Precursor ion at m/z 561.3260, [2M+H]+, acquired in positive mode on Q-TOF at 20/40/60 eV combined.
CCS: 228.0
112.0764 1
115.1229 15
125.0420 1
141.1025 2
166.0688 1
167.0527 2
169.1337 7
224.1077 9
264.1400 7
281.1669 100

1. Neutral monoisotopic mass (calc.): 280.1587
2. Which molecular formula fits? C15H21FN2O2
3. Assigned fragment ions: 264.1400 C15H19FNO2+, 224.1077 C12H15FNO2+, 169.1337 C9H17N2O+, 115.1229 C6H15N2+
4. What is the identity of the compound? 1-(3,5-dimethylpiperazin-1-yl)-3-(4-fluorophenoxy)propan-1-one
5. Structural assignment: CC1CN(C(=O)CCOc2ccc(F)cc2)CC(C)N1
